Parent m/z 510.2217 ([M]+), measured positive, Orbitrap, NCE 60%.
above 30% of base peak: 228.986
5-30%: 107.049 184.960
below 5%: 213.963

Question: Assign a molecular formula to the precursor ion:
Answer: C26H41BrNO4+
Question: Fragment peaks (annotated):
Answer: 228.986 C9H10BrO2+, 184.960 C7H6BrO+, 107.049 C7H7O+
Question: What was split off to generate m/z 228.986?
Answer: C17H31NO2
Question: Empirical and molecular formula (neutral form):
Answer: C26H41BrNO4+
Question: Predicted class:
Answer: Lipids and lipid-like molecules > Prenol lipids > Monoterpenoids
Question: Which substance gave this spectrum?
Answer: Pinaverium
Question: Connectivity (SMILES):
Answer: COc1cc(Br)c(C[N+]2(CCOCCC3CCC4CC3C4(C)C)CCOCC2)cc1OC
